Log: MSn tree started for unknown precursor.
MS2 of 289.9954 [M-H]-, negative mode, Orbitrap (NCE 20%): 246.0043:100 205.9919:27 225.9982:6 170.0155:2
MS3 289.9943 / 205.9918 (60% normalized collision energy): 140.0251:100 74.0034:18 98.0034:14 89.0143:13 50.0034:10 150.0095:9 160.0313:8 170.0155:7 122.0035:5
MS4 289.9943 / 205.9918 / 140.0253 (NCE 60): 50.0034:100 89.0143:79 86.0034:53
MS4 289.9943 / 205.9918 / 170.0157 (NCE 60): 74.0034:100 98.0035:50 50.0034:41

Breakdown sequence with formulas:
C10H4ClF3N3O2-, minus CH2F2O2 gives C9H2ClFN3-, minus CClF gives C8H2N3-
C10H4ClF3N3O2-, minus CH2F2O2 gives C9H2ClFN3-, minus ClH gives C9HFN3-
Formula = C10H5ClF3N3O2
Smiles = O=C(O)c1cnn(-c2ncccc2Cl)c1C(F)(F)F
